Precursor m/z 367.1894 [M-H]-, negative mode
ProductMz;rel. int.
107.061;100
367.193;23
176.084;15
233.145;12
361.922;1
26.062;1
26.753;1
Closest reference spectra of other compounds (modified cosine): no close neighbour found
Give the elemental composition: C19H24N6O2
What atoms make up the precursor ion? C19H23N6O2-
Neutral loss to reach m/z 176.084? C10H13N3O
What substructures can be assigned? urea; pyridine; morpholine; pyrrolidine; pyrimidine
Molecular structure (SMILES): Cc1cc(NC(=O)N2CCOC(c3ccnc(N4CCCC4)n3)C2)ccn1
Which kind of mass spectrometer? Bruker timsTOF Pro 2
Which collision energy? 20 eV
Collision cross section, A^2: 206.8
